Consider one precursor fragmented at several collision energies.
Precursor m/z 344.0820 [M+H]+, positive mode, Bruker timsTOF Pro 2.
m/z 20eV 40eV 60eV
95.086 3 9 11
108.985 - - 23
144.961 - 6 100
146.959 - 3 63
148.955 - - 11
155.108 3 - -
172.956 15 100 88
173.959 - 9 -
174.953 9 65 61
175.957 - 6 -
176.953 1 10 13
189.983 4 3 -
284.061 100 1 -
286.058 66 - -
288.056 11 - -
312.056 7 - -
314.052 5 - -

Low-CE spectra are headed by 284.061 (C14H16Cl2NO+); high-CE spectra are headed by 144.961 (C6H3Cl2+).
1. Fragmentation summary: 284.061 C14H16Cl2NO+, 172.956 C7H3Cl2O+, 144.961 C6H3Cl2+, 108.985 C6H2Cl+, 95.086 C7H11+
2. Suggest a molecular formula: C16H19Cl2NO3
3. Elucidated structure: COC(=O)C1(NC(=O)c2cc(Cl)ccc2Cl)CCCCCC1
